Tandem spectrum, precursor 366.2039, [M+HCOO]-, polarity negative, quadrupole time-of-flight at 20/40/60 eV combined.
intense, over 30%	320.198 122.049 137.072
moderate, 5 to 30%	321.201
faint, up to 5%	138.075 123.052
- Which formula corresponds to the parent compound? C17H27N3O3
- Report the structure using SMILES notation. COc1ccc(NC(=O)NC2CCOC(CC(C)C)C2)c(C)n1
